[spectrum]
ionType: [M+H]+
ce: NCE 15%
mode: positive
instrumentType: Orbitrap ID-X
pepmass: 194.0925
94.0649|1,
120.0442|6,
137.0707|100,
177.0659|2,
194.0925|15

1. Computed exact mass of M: 193.0851
2. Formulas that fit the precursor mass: C9H11N3O2 (+0.5 ppm)
3. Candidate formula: C9H11N3O2
4. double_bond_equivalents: 6
5. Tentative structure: NCC(=O)Nc1ccc(C(N)=O)cc1
6. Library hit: 4-(2-aminoacetamido)benzamide
